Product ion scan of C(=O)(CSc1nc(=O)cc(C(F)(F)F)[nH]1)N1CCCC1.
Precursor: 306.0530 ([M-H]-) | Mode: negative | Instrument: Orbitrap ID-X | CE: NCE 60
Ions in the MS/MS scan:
41.9980 13
57.9750 35
70.9827 5
92.9949 6
135.0169 3
155.0054 4
160.9958 43
163.0114 80
166.9773 44
206.9834 100
207.9912 24
234.9781 16
